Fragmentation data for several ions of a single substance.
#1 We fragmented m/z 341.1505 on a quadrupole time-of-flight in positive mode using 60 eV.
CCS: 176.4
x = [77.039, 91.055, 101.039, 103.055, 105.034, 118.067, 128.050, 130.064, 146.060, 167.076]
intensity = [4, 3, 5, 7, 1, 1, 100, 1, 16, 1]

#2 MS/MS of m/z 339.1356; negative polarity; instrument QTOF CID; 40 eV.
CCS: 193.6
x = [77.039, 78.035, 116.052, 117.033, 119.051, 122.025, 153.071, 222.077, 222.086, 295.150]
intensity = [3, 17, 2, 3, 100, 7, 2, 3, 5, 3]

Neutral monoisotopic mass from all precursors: 340.1432 from 341.1505 as [M+H]+; 340.1429 from 339.1356 as [M-H]-.
Q: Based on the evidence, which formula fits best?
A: C19H20N2O4
Q: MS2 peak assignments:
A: from the [M+H]+ precursor, 146.060 C9H8NO+; 128.050 C9H6N+; 103.055 C8H7+; 101.039 C8H5+; 77.039 C6H5+
Q: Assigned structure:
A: CC1(C)COC(c2ccccc2)CN1C(=O)c1ccc(C(=O)O)nc1
